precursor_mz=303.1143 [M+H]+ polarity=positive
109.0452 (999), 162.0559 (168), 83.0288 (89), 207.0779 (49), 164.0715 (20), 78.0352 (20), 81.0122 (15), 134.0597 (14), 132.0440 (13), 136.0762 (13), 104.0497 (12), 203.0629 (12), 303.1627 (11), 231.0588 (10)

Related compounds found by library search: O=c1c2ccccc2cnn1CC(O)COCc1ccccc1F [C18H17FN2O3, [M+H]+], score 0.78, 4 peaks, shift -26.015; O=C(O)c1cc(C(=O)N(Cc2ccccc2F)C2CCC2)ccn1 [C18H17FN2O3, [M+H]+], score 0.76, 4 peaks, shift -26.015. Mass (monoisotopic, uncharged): 302.1067. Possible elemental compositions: C16H15FN2O3 (+1.2 ppm), C11H24ClFN2S2 (+5.6 ppm), C8H20ClFN6OS (-7.2 ppm), C10H20ClFN2O5 (+8.4 ppm); 51 CHNOPSFCl formulas within 10 ppm. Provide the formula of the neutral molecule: C16H15FN2O3. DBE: 10. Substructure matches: amide, methoxy, benzene ring, aryl fluoride. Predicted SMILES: COc1ccc(NC(=O)C(=O)NCc2ccc(F)cc2)cc1. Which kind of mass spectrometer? Bruker timsTOF Pro 2. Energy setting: 20/40/60 eV combined. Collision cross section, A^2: 165.6.
